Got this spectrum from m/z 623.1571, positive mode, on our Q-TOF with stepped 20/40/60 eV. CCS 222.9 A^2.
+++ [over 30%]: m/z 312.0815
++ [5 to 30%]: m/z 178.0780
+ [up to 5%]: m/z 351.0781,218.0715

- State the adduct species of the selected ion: [2M+H]+
- Identify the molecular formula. C13H14FN3O3S
- Which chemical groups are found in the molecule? amide; sulfone; benzene ring; pyrazole; aryl fluoride
- Structure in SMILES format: CCS(=O)(=O)CC(=O)Nc1ccc(-n2cccn2)c(F)c1
